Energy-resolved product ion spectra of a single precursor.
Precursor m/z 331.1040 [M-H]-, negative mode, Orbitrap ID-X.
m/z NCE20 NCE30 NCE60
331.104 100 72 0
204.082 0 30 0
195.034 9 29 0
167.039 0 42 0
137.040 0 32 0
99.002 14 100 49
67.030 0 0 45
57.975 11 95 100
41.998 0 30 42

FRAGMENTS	195.034 C7H7N4OS-, 167.039 C6H7N4S-, 99.002 C3H3N2S-, 67.030 C3H3N2-, 41.998 CNO-
FORMULA	C16H17FN4OS
SMILES	Cc1nnc(N2CC(NC(=O)C3(c4ccc(F)cc4)CC3)C2)s1
